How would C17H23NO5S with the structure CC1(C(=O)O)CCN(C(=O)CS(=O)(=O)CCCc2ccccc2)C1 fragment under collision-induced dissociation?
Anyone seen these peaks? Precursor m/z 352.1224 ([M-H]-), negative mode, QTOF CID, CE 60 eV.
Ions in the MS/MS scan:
77.978 / 27 CH2O2S-, 78.986 / 20 CH3O2S-, 93.002 / 157 C2H5O2S-, 103.958 / 344 C2O3S-, 128.072 / 999 C6H10NO2-
CCS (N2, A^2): 179.3
